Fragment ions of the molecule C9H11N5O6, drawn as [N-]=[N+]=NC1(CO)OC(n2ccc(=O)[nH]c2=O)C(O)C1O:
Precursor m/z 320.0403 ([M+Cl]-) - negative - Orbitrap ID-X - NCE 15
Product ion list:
Minor [<5%]: 164.9953,197.0554 [C6H7N5O3-],223.0354 [C9H7N2O5-],277.0235. Intermediate [5-30%]: 86.0242,129.0188,153.0300 [C6H5N2O3-],198.0401,241.0456 [C9H9N2O6-],320.0390. Dominant [>30%]: 111.0195 [C4H3N2O2-],284.0627 [C9H10N5O6-].
